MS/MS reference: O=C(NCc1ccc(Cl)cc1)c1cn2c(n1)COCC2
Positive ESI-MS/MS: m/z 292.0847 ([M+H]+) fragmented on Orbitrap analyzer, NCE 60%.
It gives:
s above 30% of base peak: [125.0150 [C7H6Cl+]]
m 5-30%: [169.0608, 125.0341 [C5H5N2O2+], 89.0383 [C7H5+]]
w below 5%: [79.0288 [C4H3N2+], 98.9993]
